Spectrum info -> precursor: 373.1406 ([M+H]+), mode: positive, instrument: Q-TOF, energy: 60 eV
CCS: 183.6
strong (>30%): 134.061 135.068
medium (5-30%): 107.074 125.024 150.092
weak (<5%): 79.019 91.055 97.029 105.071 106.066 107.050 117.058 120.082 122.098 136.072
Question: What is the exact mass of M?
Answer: 372.1321
Question: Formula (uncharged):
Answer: C19H20N2O6
Question: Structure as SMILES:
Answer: COc1ccc(C)cc1N1CC(C(=O)NCc2ccc(C(=O)O)o2)CC1=O
